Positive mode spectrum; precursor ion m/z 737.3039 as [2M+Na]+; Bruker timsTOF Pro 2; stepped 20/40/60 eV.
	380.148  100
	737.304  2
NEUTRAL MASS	357.1576
FORMULA	C20H23NO5
